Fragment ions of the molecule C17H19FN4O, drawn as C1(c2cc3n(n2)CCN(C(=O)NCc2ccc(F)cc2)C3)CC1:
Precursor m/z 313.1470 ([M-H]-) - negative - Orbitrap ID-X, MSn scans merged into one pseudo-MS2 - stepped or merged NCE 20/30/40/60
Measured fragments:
strong (>30%): 162.103 [C9H12N3-] 120.069 [C7H8N2-]
medium (5-30%): 100.019 [C7H2N-] 107.061 [C6H7N2-] 50.003 [C3N-] 160.088 [C9H10N3-] 313.146 [C17H18FN4O-] 121.077 [C7H9N2-] 120.025 150.035 135.093 [C8H11N2-] 132.057 [C7H6N3-]
weak (<5%): 65.014 [C3HN2-] 40.019 [C2H2N-] 122.041 [C7H5FN-] 42.035 [C2H4N-]
